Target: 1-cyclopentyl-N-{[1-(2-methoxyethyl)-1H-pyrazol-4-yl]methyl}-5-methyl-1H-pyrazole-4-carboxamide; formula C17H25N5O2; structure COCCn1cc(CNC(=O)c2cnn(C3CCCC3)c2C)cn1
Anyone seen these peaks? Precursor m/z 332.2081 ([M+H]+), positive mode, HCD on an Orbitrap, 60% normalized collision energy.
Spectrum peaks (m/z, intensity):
HIGH (30-100%): [59.049 [C3H7O+] / 81.044 [C4H5N2+] / 95.060 [C5H7N2+] / 109.039 [C5H5N2O+] / 139.086 [C7H11N2O+]]
MID (5-30%): [107.060 [C6H7N2+] / 109.076 [C6H9N2+] / 120.044 [C7H6NO+] / 127.086 [C6H11N2O+] / 177.102 [C10H13N2O+]]
LOW (0-5%): [54.034 / 138.066 [C6H8N3O+]]
